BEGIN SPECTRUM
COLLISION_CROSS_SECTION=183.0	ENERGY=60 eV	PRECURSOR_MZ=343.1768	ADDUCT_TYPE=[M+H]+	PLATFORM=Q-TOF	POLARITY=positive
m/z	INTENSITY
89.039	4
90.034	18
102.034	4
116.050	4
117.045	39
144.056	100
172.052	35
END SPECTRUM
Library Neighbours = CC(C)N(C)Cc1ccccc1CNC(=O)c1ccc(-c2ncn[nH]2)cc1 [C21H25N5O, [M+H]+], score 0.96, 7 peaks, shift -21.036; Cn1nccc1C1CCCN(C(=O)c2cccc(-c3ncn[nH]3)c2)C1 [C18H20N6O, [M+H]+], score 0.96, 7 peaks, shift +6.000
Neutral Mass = 342.1692
Candidate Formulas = C17H30Cl2F2 (+0.8 ppm), C18H22N4O3 (+1.0 ppm), C12H23N8O2P (+4.0 ppm); 49 CHNOPSFCl formulas within 10 ppm
Formula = C18H22N4O3
Smiles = O=C(c1ccc(-c2ncn[nH]2)cc1)N1CCOCC1C1CCCC1O
